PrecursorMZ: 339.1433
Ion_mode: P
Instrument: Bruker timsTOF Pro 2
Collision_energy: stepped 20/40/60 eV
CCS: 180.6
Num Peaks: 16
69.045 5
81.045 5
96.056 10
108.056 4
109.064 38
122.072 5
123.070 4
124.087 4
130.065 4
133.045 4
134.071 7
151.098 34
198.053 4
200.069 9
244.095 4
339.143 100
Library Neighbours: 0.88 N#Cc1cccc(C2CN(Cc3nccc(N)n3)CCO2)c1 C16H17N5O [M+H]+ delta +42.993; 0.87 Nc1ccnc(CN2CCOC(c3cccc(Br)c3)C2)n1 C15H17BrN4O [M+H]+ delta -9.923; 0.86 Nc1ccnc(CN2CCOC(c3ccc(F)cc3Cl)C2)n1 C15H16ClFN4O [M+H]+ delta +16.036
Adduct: [M+H]+
Formula: C16H17F3N4O
Fragments: 200.069 C10H9F3N+; 198.053 C10H7F3N+; 151.098 C7H11N4+; 134.071 C7H8N3+; 122.072 C6H8N3+; 108.056 C5H6N3+; 96.056 C4H6N3+; 81.045 C4H5N2+
Smiles: Nc1ccnc(CN2CCOC(c3ccc(C(F)(F)F)cc3)C2)n1
